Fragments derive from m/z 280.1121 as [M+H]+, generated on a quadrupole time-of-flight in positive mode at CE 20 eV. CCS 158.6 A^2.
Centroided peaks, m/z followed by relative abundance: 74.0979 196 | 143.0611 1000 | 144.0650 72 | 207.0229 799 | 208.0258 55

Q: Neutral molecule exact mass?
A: 279.1041
Q: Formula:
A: C13H17N3O2S
Q: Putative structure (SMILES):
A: CCN(CC)S(=O)(=O)Nc1cccc2cccnc12
